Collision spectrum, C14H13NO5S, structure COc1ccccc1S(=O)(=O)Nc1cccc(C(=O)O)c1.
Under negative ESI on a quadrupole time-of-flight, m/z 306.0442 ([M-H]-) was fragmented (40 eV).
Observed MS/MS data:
Large (above 30% of base peak): m/z 108.022; 182.061; 247.031 [C12H9NO3S-]
Medium (5-30%): m/z 77.040 [C6H5-]; 91.043 [C6H5N-]; 92.027 [C6H4O-]; 92.050 [C6H6N-]; 93.035 [C6H5O-]; 107.051 [C7H7O-]; 136.041 [C7H6NO2-]; 155.989 [C6H4O3S-]; 156.996 [C6H5O3S-]; 171.012 [C7H7O3S-]; 183.069; 186.023 [C7H8NO3S-]; 246.023 [C12H8NO3S-]; 262.053 [C13H12NO3S-]; 306.043 [C14H12NO5S-]
Small (below 5%): m/z 90.035 [C6H4N-]; 181.055
CCS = 164.7
